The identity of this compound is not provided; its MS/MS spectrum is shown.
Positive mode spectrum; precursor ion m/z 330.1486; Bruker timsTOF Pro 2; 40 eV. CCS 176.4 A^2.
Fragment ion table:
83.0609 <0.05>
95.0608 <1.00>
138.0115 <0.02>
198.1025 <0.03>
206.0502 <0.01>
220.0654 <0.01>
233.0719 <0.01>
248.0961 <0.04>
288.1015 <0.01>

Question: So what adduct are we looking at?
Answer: [M+H]+
Question: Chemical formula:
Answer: C17H20ClN5
Question: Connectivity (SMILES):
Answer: CC(C)c1c(NCc2nccn2C)cnn1-c1ccccc1Cl
